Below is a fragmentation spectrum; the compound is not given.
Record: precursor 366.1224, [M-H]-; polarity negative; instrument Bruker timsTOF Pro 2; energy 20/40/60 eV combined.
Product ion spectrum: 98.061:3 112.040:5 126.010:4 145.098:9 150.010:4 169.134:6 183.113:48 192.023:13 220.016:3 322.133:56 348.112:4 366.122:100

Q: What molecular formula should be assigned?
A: C17H22ClN3O4
Q: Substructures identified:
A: carboxylic acid; amide; lactam; tertiary amine; benzene ring; aryl chloride
Q: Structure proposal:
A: CN(C)CCN(CC(=O)O)C(=O)C1CC(=O)N(c2ccccc2Cl)C1
